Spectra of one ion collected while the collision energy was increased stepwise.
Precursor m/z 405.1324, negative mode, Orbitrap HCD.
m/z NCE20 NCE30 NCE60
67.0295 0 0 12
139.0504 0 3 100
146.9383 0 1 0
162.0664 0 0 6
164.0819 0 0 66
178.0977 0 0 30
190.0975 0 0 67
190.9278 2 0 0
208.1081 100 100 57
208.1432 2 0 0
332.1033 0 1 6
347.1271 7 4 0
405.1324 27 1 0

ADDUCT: [M-H]-
FORMULA: C19H23ClN4O4
SMILES: CCc1cc(=O)n(CC(=O)Nc2ccc(OC)c(Cl)c2)c(N2CCOCC2)n1
NAME: N-(3-CHLORO-4-METHOXYPHENYL)-2-[4-ETHYL-2-(MORPHOLIN-4-YL)-6-OXO-1,6-DIHYDROPYRIMIDIN-1-YL]ACETAMIDE
